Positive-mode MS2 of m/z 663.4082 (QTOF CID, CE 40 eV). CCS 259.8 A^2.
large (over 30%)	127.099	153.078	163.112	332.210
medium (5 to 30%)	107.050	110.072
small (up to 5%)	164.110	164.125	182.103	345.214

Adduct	[2M+H]+
Precursor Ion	C34H51N10O4+
Formula	C17H25N5O2
Rdbe	8
Groups	urea; benzene ring
Smiles	CCn1cnnc1CNC(=O)NCc1ccc(OCC(C)C)cc1
Name	3-[(4-ethyl-4H-1,2,4-triazol-3-yl)methyl]-1-{[4-(2-methylpropoxy)phenyl]methyl}urea
